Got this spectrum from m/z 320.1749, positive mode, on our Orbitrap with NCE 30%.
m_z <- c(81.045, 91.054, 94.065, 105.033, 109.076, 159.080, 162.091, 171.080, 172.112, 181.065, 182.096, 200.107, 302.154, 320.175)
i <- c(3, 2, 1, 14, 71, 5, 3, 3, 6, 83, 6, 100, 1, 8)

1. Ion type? [M+H]+
2. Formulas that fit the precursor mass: C15H21F4N3 (+1.5 ppm), C20H21N3O (-2.6 ppm), C14H26ClN3O3 (+4.2 ppm); 11 CHNOPSFCl formulas within 5 ppm
3. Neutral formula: C20H21N3O
4. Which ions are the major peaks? 182.096 C13H12N+; 181.065 C13H9O+; 109.076 C6H9N2+; 105.033 C7H5O+; 81.045 C4H5N2+
5. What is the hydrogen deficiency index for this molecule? 12
